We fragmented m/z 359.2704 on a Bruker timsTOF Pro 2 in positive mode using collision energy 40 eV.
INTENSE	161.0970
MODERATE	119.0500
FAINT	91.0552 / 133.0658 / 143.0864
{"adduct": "[M+H]+", "neutral_mass": "358.2620", "candidate_formulas": "C21H39ClO2 (-2.1 ppm), C22H34N2O2 (+3.1 ppm), C17H35ClN6 (+5.4 ppm), C19H35F5 (-7.7 ppm); 14 CHNOPSFCl formulas within 10 ppm", "formula": "C22H34N2O2", "diagnostic_ions": "91.0552 = benzyl/tropylium", "smiles": "CC(C)C(C)NC(=O)C1CCN(Cc2ccc3c(c2)CC(C)(C)O3)CC1"}
